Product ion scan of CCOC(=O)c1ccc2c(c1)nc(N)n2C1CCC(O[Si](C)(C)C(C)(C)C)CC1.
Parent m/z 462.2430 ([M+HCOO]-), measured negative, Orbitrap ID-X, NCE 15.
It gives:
mass/charge      abundance (%)    annotation
==================================================
416.238          100.0            C22H34N3O3Si-
342.064          3.4
204.077          12.2             C10H10N3O2-
44.998           24.3             CHO2-
